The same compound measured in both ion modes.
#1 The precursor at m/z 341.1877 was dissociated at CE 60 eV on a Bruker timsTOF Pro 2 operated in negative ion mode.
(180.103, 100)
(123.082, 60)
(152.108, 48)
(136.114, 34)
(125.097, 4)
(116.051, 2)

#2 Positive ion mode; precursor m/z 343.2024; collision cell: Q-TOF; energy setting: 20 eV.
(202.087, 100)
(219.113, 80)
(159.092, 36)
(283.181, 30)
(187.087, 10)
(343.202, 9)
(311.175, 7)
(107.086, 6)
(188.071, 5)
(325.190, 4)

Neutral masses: 342.1950 from 341.1877 as [M-H]-, 342.1951 from 343.2024 as [M+H]+.
FORMULA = C20H26N2O3
FRAGMENTS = from the [M+H]+ precursor, 283.181 C18H23N2O+; 219.113 C12H15N2O2+; 202.087 C12H12NO2+; 187.087 C11H11N2O+; 159.092 C10H11N2+
SMILES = COC(=O)C(Cc1c[nH]c2ccccc12)NC(=O)CCC1CCCC1
